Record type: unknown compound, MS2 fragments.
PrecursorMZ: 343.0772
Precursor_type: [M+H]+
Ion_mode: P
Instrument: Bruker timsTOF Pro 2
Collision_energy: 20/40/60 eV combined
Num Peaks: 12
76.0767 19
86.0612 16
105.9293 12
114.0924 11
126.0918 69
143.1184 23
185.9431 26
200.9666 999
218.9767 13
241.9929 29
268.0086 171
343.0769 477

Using [M+H]+, the arithmetic 343.0772 - 1.0073 gives 342.0699 Da for M.
The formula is C13H19BrN4O2 (+2.3 ppm, RDBE 6).
Candidate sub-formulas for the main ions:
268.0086 C10H11BrN3O+, loss of C3H9NO
200.9666 C6H6BrN2O+, loss of C7H14N2O
126.0918 C7H12NO+, loss of C6H8BrN3O
ID: CCc1n[nH]c(C(=O)N2CC3OCCN(C)C3C2)c1Br  FORMULA: C13H19BrN4O2
